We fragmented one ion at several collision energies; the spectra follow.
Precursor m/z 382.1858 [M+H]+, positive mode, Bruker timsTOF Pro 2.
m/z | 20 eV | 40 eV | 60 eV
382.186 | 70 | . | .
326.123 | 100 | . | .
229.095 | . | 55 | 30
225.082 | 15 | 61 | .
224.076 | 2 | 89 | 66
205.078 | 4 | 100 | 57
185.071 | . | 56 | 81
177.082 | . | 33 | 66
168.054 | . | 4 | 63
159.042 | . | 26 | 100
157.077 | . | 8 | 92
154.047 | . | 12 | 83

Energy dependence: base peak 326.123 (C14H15F3N5O+) at low CE -> 159.042 (C8H6F3+) at high CE.
Formula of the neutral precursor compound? C18H22F3N5O
Assigned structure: CC(C)(C)n1cc(CN2CCNC(=O)C2c2ccccc2C(F)(F)F)nn1
